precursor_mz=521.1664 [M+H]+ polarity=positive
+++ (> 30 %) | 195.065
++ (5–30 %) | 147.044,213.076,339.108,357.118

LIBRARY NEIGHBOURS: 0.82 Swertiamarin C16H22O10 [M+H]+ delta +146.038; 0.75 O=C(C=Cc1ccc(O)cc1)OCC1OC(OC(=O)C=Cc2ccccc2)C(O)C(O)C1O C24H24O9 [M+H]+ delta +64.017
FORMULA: C25H28O12
SMILES: COc1cc(C(=O)OCC2OC(Oc3ccccc3C=CC(=O)O)C(O)C(O)C2O)cc(OC)c1OC
INSTRUMENT: Orbitrap ID-X
COLLISION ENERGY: 20% (normalized)
